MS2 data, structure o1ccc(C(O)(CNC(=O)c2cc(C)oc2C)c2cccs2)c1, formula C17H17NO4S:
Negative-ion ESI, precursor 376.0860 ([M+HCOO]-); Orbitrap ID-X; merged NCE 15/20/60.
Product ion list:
44.9977 69, 67.0182 3, 82.9954 5, 96.0448 4, 97.0289 5, 124.0396 34, 148.0397 10, 203.0576 4, 246.0765 100, 330.0799 38
